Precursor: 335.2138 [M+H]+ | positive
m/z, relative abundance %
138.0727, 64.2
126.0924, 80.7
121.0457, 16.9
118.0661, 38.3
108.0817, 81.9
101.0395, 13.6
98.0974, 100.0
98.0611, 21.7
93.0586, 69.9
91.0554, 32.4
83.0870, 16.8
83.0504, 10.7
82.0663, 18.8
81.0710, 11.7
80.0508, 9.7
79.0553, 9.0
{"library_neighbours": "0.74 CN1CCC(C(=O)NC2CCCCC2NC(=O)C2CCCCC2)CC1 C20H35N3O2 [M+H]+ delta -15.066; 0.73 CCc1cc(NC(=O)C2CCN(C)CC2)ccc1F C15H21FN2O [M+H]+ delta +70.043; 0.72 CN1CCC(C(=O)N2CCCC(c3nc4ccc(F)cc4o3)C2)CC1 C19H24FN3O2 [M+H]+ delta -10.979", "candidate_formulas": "C21H31ClO (+0.5 ppm), C19H27FN2O2 (+2.6 ppm), C11H26N8O4 (-3.5 ppm), C14H27F5N2O (+6.5 ppm), C17H26F4N2 (+9.9 ppm); 22 CHNOPSFCl formulas within 10 ppm", "formula": "C19H27FN2O2", "precursor_ion": "C19H28FN2O2+", "fragments": "138.0727 C8H9FN+; 126.0924 C7H12NO+; 98.0974 C6H12N+; 98.0611 C5H8NO+; 82.0663 C5H8N+", "rdbe": "7", "smiles": "CC1CC(C(=O)N2CC(c3cccc(F)c3)OCC2(C)C)CCN1", "instrument": "Bruker timsTOF Pro 2", "collision_energy": "60 eV", "ccs": "178.8"}
